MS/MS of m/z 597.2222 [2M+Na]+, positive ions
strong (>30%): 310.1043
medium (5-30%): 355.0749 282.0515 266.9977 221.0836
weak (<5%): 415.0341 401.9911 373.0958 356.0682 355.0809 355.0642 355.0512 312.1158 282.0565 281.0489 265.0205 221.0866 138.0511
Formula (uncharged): C16H17NO4. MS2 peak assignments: 310.1043 C16H17NNaO4+; 138.0511 C5H9NNaO2+. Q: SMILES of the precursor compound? Cc1ccc2c(CC(=O)N3CCCC3C(=O)O)coc2c1. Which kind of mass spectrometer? Bruker timsTOF Pro 2. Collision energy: 20/40/60 eV combined. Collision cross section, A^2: 220.6.
